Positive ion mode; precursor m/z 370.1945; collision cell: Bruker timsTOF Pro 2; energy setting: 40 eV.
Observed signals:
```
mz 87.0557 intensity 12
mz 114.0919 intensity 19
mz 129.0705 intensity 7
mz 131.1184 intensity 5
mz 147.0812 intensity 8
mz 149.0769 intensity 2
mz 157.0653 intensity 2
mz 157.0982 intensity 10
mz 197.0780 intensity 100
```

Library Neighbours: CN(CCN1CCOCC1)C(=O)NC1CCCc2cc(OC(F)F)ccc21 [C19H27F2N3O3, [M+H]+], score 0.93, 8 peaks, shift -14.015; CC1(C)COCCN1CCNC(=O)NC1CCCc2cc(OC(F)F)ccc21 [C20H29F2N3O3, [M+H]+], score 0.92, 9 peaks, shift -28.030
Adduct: [M+H]+
Formula: C18H25F2N3O3
Precursor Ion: C18H26F2N3O3+
Fragments: 197.0780 C11H11F2O+; 157.0982 C7H13N2O2+; 131.1184 C6H15N2O+; 114.0919 C6H12NO+; 87.0557 C3H7N2O+
Smiles: O=C(NCCN1CCOCC1)NC1CCCc2cc(OC(F)F)ccc21
